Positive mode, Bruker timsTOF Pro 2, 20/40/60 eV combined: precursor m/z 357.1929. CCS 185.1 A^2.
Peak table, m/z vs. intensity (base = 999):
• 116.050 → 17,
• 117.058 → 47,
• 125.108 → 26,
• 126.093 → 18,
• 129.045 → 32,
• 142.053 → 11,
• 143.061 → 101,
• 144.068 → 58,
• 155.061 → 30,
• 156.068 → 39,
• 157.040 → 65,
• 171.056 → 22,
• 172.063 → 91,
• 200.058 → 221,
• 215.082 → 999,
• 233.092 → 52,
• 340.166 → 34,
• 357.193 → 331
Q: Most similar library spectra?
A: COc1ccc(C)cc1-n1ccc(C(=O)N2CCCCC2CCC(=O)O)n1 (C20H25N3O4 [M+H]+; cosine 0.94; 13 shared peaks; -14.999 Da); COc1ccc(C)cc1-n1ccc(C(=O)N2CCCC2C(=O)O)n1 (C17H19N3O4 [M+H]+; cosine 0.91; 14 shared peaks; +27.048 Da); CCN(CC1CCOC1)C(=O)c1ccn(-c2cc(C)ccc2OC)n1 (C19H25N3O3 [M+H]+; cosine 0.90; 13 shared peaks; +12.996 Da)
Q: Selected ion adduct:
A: [M+H]+
Q: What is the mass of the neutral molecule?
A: 356.1848
Q: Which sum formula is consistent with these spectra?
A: C19H24N4O3
Q: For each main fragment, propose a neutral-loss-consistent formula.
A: 215.082 C12H11N2O2+; 200.058 C11H8N2O2+; 143.061 C9H7N2+
Q: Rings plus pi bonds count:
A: 10
Q: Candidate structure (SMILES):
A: COc1ccc(C)cc1-n1ccc(C(=O)N2CC(C(N)=O)CCC2C)n1
